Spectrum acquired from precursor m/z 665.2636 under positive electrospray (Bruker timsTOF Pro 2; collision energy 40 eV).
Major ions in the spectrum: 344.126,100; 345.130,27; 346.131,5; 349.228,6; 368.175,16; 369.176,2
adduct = [2M+Na]+
neutral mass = 321.1365
formula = C20H19NO3
fragments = 344.126 C20H19NNaO3+
smiles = COc1ccc2oc(C)c(C(=O)N3c4ccccc4CC3C)c2c1
